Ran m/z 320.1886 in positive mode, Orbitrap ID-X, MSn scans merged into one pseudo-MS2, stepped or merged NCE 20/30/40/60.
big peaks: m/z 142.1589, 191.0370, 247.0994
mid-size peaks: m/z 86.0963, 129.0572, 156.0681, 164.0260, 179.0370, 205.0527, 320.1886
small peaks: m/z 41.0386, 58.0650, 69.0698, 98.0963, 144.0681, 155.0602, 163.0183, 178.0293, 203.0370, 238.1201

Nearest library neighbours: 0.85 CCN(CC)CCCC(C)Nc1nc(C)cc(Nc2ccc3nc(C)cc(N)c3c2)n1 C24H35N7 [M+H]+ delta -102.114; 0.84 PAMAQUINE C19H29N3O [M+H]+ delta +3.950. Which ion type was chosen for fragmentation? [M+H]+. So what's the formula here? C18H26ClN3. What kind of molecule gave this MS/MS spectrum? Quinolines and derivatives / Aminoquinolines and derivatives. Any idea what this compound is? Chloroquine. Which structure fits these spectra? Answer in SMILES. CCN(CC)CCCC(C)Nc1ccnc2cc(Cl)ccc12.
